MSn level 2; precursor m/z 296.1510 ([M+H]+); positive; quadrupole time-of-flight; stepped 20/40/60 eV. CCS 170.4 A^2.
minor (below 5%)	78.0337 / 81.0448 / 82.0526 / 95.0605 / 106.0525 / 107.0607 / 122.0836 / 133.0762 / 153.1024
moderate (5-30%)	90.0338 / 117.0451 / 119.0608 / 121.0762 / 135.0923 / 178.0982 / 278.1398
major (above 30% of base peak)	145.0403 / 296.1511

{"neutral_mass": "295.1433", "precursor_ion": "C16H18N5O+", "fragments": "178.0982 C9H12N3O+, 145.0403 C8H5N2O+, 135.0923 C8H11N2+, 119.0608 C7H7N2+, 117.0451 C7H5N2+", "formula": "C16H17N5O", "rdbe": "11", "groups": "amide, pyridine, imidazole", "smiles": "O=C(NCC1CCc2nccn2C1)c1cn2ccccc2n1"}
